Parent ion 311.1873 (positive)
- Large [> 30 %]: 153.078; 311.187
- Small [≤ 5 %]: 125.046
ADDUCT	[M+H]+
NEUTRAL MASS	310.1794
CANDIDATE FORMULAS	C18H22N4O (+2.1 ppm), C14H27FO6 (+2.8 ppm), C17H27ClN2O (-3.8 ppm), C15H32ClO2P (-9.1 ppm); 24 CHNOPSFCl formulas within 10 ppm
FORMULA	C18H22N4O
PRECURSOR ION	C18H23N4O+
SMILES	n1(CC)nncc1C(=O)N1CC2(CCCC2)C1c1ccccc1
NAME	2-(1-ethyl-1H-1,2,3-triazole-5-carbonyl)-1-phenyl-2-azaspiro[3.4]octane
INSTRUMENT	Bruker timsTOF Pro 2
COLLISION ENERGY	20 eV
CCS	175.2
